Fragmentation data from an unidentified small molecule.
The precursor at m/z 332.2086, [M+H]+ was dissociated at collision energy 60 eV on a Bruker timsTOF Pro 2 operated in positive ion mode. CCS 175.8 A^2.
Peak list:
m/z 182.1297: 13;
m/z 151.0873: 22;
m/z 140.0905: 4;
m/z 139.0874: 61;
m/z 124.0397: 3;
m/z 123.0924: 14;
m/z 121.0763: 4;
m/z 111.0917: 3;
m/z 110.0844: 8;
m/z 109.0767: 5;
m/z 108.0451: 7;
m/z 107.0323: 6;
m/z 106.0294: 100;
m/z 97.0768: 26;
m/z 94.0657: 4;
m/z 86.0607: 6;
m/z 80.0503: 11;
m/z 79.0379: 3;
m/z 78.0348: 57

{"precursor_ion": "C17H26N5O2+", "fragments": "139.0874 C7H11N2O+, 106.0294 C6H4NO+, 78.0348 C5H4N+", "formula": "C17H25N5O2", "groups": "amide, tertiary amine, morpholine, pyrazole", "smiles": "Cc1n[nH]c(C)c1C1COCCN1Cc1ccc(C(=O)N(C)C)[nH]1", "name": "5-{[3-(3,5-dimethyl-1H-pyrazol-4-yl)morpholin-4-yl]methyl}-N,N-dimethyl-1H-pyrrole-2-carboxamide"}
